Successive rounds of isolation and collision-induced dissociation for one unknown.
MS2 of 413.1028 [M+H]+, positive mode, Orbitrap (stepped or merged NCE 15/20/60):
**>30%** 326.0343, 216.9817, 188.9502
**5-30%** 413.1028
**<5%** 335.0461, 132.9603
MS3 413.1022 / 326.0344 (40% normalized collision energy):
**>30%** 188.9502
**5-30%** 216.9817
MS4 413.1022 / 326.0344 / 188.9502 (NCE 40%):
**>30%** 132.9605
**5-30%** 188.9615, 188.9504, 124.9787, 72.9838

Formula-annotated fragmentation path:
C19H23Cl2N2O4+, minus C4H9NO gives C15H14Cl2NO3+, minus C8H11NO gives C7H3Cl2O2+
{"formula": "C19H22Cl2N2O4", "smiles": "CCOc1c(Cl)cc(C(=O)NCC(c2ccco2)N2CCOCC2)cc1Cl", "name": "3,5-dichloro-4-ethoxy-N-[2-(furan-2-yl)-2-(morpholin-4-yl)ethyl]benzamide"}
